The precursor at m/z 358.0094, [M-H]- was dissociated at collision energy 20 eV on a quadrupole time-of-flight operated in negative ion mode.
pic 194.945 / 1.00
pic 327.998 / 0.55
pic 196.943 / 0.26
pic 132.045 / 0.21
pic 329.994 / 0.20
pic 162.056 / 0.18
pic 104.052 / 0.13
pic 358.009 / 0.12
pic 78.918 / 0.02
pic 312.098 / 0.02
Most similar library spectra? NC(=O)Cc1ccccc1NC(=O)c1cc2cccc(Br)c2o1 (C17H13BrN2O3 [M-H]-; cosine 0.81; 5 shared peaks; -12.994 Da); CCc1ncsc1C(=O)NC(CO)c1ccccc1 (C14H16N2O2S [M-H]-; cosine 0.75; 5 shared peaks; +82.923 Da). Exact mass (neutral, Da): 359.0157. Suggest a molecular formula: C17H14BrNO3. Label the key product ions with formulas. 327.998 C16H11BrNO2-, 194.945 C8H4BrO-, 162.056 C9H8NO2-, 132.045 C8H6NO-, 104.052 C7H6N-. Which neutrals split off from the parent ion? CH2O (formaldehyde) to 327.998. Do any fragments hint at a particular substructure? 78.918 = bromide. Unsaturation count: 11. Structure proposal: O=C(NC(CO)c1ccccc1)c1cc2cc(Br)ccc2o1. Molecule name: 5-bromo-N-(2-hydroxy-1-phenylethyl)-1-benzofuran-2-carboxamide.
